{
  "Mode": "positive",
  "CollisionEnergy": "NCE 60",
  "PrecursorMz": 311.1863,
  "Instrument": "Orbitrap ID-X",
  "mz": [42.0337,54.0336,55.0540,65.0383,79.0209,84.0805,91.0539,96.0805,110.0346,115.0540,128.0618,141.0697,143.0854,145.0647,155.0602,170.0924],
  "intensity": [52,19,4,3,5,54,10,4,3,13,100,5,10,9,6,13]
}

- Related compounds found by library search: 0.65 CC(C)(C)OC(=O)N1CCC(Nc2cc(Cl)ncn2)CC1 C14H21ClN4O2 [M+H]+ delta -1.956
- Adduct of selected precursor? [M+H]+
- MolecularFormula: C18H22N4O
- Peak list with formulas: 128.0618 C10H8+, 115.0540 C9H7+, 84.0805 C5H10N+, 54.0336 C3H4N+, 42.0337 C2H4N+
- Neutral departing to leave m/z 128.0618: C8H15N4O
- Substructures: amide, benzene ring
- Best-matching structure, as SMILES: Cc1c(C(=O)N2CC=C(c3ccccc3)CC2)nnn1C(C)C
